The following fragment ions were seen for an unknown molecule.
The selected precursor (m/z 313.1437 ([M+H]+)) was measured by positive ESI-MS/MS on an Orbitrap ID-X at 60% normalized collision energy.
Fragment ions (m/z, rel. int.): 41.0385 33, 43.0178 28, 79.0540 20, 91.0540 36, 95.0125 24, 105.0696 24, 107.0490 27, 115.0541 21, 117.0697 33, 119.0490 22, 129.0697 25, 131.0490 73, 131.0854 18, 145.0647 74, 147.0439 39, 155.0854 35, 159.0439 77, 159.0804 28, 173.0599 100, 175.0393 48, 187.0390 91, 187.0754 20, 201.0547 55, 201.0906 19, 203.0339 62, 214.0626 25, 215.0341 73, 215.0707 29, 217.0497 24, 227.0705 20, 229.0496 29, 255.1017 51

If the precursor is [M+H]+, then M = 313.1437 - 1.0073 = 312.1364 Da.
Candidates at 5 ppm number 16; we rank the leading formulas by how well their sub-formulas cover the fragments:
C19H20O4 +0.8 ppm, 100%
C12H20N6O2S -1.3 ppm, 99%
C17H22F2OS +1.5 ppm, 78%
C9H18F2N6O4 +2.1 ppm, 75%
The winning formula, C19H20O4, shows a +0.8 ppm deviation and RDBE 10.
Here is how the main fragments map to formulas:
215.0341 C12H7O4+, loss of C7H14
203.0339 C11H7O4+, loss of C8H14
187.0390 C11H7O3+, loss of C8H14O
173.0599 C11H9O2+, loss of C8H12O2
159.0439 C10H7O2+, loss of C9H14O2
Common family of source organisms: Rutaceae
Best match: nor-Dentatin (C19H20O4), SMILES C=CC(C)(C)c1c2c(c(O)c3ccc(=O)oc13)C=CC(C)(C)O2
